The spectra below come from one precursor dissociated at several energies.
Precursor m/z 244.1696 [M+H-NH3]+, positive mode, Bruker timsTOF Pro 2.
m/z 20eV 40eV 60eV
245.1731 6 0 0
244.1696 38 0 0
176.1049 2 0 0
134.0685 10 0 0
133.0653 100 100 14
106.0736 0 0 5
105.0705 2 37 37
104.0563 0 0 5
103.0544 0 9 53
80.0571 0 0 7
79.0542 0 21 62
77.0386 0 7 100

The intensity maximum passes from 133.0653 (C9H9O+) at low energy to 77.0386 (C6H5+) at high energy.
Fragments	133.0653 C9H9O+, 105.0705 C8H9+, 103.0544 C8H7+, 79.0542 C6H7+, 77.0386 C6H5+
Formula	C16H24N2O
Smiles	CCc1ccc(C(=O)N2CCCC(C(C)N)C2)cc1
